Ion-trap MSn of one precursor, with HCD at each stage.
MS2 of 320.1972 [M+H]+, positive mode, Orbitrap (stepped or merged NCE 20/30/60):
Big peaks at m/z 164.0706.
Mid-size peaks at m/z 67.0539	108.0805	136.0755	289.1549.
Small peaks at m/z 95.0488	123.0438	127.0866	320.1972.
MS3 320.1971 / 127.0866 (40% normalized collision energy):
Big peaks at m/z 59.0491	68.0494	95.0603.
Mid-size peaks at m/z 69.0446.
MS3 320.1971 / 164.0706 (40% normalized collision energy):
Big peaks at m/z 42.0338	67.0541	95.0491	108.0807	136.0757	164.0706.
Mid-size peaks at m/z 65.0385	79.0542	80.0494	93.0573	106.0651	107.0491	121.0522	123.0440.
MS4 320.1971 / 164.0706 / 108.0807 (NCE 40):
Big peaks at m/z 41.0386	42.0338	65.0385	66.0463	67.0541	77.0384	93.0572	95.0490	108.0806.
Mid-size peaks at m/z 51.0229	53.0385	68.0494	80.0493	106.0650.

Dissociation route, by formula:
C17H26N3O3+, minus C11H15NO2 gives C6H11N2O+
C17H26N3O3+, minus C8H16N2O gives C9H10NO2+, minus C2O2 gives C7H10N+
FORMULA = C17H25N3O3
SMILES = CCc1cc(C(=O)N(CC(=O)NC)CC2CCC2)cn(C)c1=O
NAME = 2-[N-(cyclobutylmethyl)-1-(5-ethyl-1-methyl-6-oxo-1,6-dihydropyridin-3-yl)formamido]-N-methylacetamide
